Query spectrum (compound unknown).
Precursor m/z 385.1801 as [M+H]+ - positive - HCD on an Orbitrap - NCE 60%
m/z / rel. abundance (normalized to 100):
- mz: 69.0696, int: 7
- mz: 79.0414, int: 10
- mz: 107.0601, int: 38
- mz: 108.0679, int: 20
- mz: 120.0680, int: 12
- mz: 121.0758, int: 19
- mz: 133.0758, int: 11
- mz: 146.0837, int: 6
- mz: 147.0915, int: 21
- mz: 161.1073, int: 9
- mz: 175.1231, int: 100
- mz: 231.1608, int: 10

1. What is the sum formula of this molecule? C19H24N6OS
2. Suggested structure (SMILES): CCc1cc(=O)n2nc(N(C)CC3CCN(c4ccncc4)CC3)sc2n1
